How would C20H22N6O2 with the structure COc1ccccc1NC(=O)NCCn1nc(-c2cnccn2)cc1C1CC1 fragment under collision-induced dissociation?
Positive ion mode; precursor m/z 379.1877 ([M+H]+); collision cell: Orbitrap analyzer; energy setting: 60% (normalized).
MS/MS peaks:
[Mz 42.034 Int 5; Mz 44.050 Int 25; Mz 70.029 Int 32; Mz 97.040 Int 3; Mz 131.060 Int 7; Mz 144.068 Int 4; Mz 159.067 Int 10; Mz 169.076 Int 5; Mz 178.074 Int 4; Mz 185.082 Int 9; Mz 187.098 Int 50; Mz 193.097 Int 22; Mz 199.098 Int 4; Mz 213.114 Int 22; Mz 228.088 Int 6; Mz 256.120 Int 100]
